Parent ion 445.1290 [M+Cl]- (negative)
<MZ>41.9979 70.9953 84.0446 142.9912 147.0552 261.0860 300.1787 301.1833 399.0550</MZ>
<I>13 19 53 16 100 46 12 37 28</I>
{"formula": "C21H22N4O5", "class": "Organic acids and derivatives > Carboxylic acids and derivatives > Amino acids, peptides, and analogues", "smiles": "O=C(CCCNC(=O)N1CC(=O)Nc2ccccc21)NCc1ccc2c(c1)OCO2", "instrument": "Orbitrap ID-X", "collision_energy": "NCE 20%"}
